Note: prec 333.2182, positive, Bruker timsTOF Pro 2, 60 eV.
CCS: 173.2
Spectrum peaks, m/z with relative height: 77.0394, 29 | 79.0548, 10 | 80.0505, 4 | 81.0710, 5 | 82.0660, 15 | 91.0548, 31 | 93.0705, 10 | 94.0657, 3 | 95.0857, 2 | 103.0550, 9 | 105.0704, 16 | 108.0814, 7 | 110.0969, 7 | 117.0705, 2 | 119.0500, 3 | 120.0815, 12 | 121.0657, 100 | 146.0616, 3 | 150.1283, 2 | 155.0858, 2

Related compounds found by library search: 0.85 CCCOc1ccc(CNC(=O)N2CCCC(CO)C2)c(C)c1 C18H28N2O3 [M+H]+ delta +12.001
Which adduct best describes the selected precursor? [M+H]+
What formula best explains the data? C19H28N2O3
Notable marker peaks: 91.0548 = benzyl/tropylium; 77.0394 = phenyl
Best-matching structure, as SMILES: O=C(NCc1cccc(CO)c1)C1CCOC1CC1CCNCC1
